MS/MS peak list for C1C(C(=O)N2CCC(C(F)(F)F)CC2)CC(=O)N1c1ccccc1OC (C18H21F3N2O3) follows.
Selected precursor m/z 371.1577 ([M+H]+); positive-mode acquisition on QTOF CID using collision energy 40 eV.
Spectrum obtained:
| m/z | rel. int. | ion |
|---|---|---|
| 120.0447 | 16 | C7H6NO+ |
| 121.0524 | 34 | C7H7NO+ |
| 136.0761 | 100 | C8H10NO+ |
| 236.0900 | 5 | C10H13F3NO2+ |
